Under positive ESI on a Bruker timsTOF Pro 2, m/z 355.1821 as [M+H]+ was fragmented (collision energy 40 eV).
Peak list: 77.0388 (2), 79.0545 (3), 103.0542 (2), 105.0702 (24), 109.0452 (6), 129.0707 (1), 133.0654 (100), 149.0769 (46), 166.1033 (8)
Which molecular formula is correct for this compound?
C21H23FN2O2
In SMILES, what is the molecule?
Cc1cc(C)cc(C(=O)NCC(=O)N2CCCC2c2ccc(F)cc2)c1
